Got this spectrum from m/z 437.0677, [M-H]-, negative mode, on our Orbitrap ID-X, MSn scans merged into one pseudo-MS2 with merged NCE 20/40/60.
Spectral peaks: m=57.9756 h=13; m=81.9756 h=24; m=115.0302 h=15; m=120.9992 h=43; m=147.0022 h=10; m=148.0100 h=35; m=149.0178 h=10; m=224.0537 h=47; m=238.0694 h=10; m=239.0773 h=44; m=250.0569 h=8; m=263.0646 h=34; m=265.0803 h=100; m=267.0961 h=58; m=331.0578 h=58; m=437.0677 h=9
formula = C19H22N2O4S3
fragments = 331.0578 C16H15N2O2S2-, 149.0178 C7H5N2S-, 148.0100 C7H4N2S-
smiles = CCCS(=O)(=O)c1nc2ccc(NS(=O)(=O)c3cc(C)c(C)cc3C)cc2s1
name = 2,4,5-TRIMETHYL-N-[2-(PROPANE-1-SULFONYL)-1,3-BENZOTHIAZOL-6-YL]BENZENE-1-SULFONAMIDE
